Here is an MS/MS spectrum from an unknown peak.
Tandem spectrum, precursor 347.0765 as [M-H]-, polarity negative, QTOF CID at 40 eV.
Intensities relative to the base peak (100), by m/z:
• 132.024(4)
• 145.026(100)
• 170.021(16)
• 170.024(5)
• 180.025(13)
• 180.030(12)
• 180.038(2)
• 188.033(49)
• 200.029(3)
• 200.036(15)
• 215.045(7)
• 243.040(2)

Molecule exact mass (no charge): 348.0834. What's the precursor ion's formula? C16H10F3N4O2-. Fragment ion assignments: 188.033 C8H5F3NO-, 170.021 C8H3F3N-, 145.026 C7H4F3-. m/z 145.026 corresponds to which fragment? C7H4F3-. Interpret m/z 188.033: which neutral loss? C8H5N3O. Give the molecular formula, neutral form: C16H11F3N4O2. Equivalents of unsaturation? 12. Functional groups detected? amide, benzene ring, pyridine, trifluoromethyl. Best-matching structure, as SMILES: O=C(NCc1nc(-c2ccccn2)no1)c1ccc(C(F)(F)F)cc1.
